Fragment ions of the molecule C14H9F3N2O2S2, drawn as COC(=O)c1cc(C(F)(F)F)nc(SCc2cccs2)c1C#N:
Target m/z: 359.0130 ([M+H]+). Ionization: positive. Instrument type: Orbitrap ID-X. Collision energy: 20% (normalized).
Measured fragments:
286.9918 7
298.9918 100 C12H6F3N2S2+
317.0027 6 C12H8F3N2OS2+
326.9868 68 C13H6F3N2OS2+
359.0128 27 C14H10F3N2O2S2+
